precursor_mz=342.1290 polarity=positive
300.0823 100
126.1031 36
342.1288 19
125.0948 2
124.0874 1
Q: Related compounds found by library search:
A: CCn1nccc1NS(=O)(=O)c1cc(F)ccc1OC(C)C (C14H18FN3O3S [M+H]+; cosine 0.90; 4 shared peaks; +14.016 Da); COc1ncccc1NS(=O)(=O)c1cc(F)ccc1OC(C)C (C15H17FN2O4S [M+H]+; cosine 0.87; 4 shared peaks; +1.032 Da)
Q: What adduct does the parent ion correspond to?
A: [M+H]+
Q: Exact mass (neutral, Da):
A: 341.1209
Q: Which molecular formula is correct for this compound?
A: C15H20FN3O3S
Q: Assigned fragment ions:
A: 300.0823 C12H15FN3O3S+, 126.1031 C6H12N3+
Q: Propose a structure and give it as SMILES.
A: CCc1cc(NS(=O)(=O)c2cc(F)ccc2OC(C)C)n(C)n1
Q: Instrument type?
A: Bruker timsTOF Pro 2
Q: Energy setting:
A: 20 eV
Q: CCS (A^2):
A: 176.7
